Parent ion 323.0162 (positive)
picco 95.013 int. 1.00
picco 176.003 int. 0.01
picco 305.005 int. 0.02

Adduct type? [M+H]+
MolecularFormula: C13H10N2O4S2
Which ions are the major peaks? 95.013 C5H3O2+
Which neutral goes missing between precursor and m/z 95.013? C8H8N2O2S2
Tentative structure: CS(=O)(=O)c1ccc2nc(NC(=O)c3ccco3)sc2c1
Instrument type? Bruker timsTOF Pro 2
CE: 40 eV
Collision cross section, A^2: 173.0
